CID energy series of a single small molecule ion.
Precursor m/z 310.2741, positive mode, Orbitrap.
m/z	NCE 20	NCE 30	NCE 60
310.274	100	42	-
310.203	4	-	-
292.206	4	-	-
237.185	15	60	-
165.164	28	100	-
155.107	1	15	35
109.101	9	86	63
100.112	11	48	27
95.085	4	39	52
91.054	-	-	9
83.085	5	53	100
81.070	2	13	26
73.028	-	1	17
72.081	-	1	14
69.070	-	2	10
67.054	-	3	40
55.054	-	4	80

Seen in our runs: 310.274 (C19H36NO2+) tops the low-energy scan, 83.085 (C6H11+) tops the high-energy scan.
- Adduct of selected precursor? [M+H]+
- Annotate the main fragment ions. 237.185 C15H25O2+; 165.164 C12H21+; 155.107 C9H15O2+; 109.101 C8H13+; 100.112 C6H14N+; 95.085 C7H11+; 83.085 C6H11+; 81.070 C6H9+
- What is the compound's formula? C19H35NO2
- Give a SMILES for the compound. C1CCC(C(=O)OCCN(CC)CC)(C2CCCCC2)CC1
- Proper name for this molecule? dicyclomine
